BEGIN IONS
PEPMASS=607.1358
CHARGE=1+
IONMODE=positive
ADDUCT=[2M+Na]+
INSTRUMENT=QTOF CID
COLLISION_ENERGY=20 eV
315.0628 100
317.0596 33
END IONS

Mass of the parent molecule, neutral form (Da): 292.0727. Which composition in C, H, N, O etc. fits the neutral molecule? C13H13ClN4O2.
